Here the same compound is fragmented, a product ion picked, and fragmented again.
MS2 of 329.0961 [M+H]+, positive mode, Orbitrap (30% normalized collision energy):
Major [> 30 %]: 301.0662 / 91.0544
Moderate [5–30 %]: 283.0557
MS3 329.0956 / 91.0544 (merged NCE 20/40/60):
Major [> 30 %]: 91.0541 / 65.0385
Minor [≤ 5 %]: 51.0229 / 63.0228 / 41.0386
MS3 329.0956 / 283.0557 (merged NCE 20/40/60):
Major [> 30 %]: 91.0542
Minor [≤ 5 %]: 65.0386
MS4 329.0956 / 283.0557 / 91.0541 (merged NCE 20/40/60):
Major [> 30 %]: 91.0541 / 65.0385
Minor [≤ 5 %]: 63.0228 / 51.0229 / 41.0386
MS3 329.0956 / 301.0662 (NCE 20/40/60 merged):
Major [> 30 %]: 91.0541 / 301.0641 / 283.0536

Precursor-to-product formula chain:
C17H17N2O3S+, minus C10H10N2O3S gives C7H7+
C17H17N2O3S+, minus C2H6O gives C15H11N2O2S+, minus C8H4N2O2S gives C7H7+
C17H17N2O3S+, minus C2H4 gives C15H13N2O3S+
formula	C17H16N2O3S
smiles	CCOC(=O)c1sc(C)c2c(=O)n(Cc3ccccc3)cnc12
